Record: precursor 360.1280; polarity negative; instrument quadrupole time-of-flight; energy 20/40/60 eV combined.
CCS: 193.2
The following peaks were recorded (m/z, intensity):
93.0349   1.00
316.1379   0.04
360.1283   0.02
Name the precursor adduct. [M-H]-
State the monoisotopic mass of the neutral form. 361.1348
Deduce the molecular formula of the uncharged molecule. C19H23NO4S
Assigned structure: CC1(C)CN(Cc2ccsc2C(=O)O)CC(COc2ccccc2)O1
